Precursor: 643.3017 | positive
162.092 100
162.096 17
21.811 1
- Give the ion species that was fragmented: [2M+H]+
- what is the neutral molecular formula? C19H19N3O2
- Annotate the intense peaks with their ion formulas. 162.092 C10H12NO+
- Contained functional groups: amide; pyridine
- Enter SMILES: O=C(NC1CCCOC1c1ccncc1)c1cc2ccccn2c1
- Which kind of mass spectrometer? Bruker timsTOF Pro 2
- CE: 40 eV
- CCS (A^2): 261.5
